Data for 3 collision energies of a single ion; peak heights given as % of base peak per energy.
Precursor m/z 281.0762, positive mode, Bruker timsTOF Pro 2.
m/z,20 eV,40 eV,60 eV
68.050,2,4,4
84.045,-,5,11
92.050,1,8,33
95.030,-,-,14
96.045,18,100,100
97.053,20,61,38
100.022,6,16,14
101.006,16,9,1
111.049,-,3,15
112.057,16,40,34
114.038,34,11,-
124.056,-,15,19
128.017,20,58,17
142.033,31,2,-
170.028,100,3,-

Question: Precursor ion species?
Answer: [M+H]+
Question: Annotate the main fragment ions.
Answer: 170.028 C7H8NO2S+; 124.056 C7H7FN+; 112.057 C6H7FN+; 97.053 C5H7NO+; 95.030 C6H4F+; 92.050 C6H6N+; 84.045 C4H6NO+
Question: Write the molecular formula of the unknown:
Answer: C13H13FN2O2S
Question: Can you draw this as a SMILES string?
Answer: Cc1cc(CSCC(=O)Nc2ccccc2F)on1
